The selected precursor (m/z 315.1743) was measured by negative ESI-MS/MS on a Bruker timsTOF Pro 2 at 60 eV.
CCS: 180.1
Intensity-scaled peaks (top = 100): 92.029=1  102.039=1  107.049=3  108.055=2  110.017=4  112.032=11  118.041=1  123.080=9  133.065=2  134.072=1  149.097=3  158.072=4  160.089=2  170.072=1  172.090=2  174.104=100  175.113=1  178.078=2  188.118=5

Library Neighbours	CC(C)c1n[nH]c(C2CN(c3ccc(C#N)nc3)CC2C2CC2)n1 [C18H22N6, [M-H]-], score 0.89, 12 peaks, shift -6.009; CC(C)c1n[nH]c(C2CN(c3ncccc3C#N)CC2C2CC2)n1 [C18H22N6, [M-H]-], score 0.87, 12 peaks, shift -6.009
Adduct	[M-H]-
Candidate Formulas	C16H21FN6 (+1.3 ppm), C15H25F5O (-3.1 ppm), C8H25FN8O2S (+3.3 ppm); 23 CHNOPSFCl formulas within 10 ppm
Formula	C16H21FN6
Smiles	CC(C)c1n[nH]c(C2CN(c3cc(F)ncn3)CC2C2CC2)n1
